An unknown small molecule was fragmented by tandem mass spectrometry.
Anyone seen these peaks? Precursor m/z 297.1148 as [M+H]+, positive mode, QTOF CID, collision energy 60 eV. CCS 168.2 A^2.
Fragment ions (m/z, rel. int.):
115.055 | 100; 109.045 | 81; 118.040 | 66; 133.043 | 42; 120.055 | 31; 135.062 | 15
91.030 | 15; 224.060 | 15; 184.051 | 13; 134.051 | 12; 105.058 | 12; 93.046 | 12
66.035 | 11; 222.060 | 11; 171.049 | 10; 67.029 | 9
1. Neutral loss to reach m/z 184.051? C6H8FN
2. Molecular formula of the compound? C16H13FN4O
3. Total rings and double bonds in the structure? 12
4. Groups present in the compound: amide, benzene ring, imidazole, aryl fluoride
5. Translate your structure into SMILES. O=C(NC1CC1c1ccc(F)cc1)c1nccn2ccnc12
